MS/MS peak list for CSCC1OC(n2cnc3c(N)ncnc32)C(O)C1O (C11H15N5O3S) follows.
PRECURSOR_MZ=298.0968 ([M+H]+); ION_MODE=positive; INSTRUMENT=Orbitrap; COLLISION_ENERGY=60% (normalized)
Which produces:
strong (>30%): 136.0617
medium (5-30%): 61.0105 75.0261
weak (<5%): 119.0352 137.0457
